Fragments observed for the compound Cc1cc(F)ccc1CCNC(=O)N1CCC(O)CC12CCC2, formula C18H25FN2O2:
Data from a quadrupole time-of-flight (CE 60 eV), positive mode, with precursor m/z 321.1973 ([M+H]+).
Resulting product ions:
**s (30-100%)** 77.0393,79.0551,91.0551,96.0814,115.0550,117.0706,124.1126,137.0770
**m (5-30%)** 80.0497,81.0584,81.0711,82.0656,93.0706,94.0663,95.0860,105.0706,109.0449,135.0611
Collision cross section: 172.7
